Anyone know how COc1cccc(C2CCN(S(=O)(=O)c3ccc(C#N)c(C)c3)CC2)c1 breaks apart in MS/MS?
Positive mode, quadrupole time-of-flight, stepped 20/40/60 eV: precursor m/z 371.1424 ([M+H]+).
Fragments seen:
82.065 5 C5H8N+
83.073 8 C5H9N+
89.039 13 C7H5+
91.055 5 C7H7+
105.070 7 C8H9+
116.050 57 C8H6N+
117.064 11
135.081 12 C9H11O+
144.056 12 C10H8O+
147.081 12 C10H11O+
148.088 12 C10H12O+
162.102 5
175.111 5 C12H15O+
176.107 35 C11H14NO+
180.012 21 C8H6NO2S+
190.123 30 C12H16NO+
191.130 24 C12H17NO+
209.038 41 C9H9N2O2S+
263.085 77 C13H15N2O2S+
371.143 100 C20H23N2O3S+
CCS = 194.7
